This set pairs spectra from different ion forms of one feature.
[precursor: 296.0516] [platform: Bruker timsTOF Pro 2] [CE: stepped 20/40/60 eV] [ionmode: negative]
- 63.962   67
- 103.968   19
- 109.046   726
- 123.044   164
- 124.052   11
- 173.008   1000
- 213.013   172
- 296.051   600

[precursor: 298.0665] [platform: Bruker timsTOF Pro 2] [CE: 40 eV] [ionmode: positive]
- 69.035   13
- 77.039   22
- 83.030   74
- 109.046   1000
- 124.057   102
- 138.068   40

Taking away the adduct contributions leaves 297.0589 from 296.0516 as [M-H]-; 297.0592 from 298.0665 as [M+H]+.
1. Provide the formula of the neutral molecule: C12H12FN3O3S
2. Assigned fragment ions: from the [M-H]- precursor, 173.008 C7H6FO2S-; 109.046 C7H6F-; 63.962 O2S-
3. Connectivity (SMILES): c1ccc(F)c(CS(=O)(=O)Nc2noc(C3CC3)n2)c1
